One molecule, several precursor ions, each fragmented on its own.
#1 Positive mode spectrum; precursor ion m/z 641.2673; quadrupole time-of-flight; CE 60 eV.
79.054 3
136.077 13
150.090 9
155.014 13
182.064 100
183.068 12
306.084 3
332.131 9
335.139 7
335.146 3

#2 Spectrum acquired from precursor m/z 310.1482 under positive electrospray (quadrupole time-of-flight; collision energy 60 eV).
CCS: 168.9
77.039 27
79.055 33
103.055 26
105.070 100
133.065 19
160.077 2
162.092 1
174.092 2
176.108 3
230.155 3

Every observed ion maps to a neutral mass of 309.1390 from 641.2673 as [2M+Na]+; 309.1409 from 310.1482 as [M+H]+.
Question: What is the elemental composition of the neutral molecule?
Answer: C16H23NO3S
Question: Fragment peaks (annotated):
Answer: from the [M+H]+ precursor, 133.065 C9H9O+, 105.070 C8H9+, 103.055 C8H7+, 79.055 C6H7+, 77.039 C6H5+
Question: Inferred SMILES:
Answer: c1ccc(C)c(C)c1C(=O)N1CCCC(CS(C)(=O)=O)C1
Question: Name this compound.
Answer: 1-(2,3-dimethylbenzoyl)-3-(methanesulfonylmethyl)piperidine
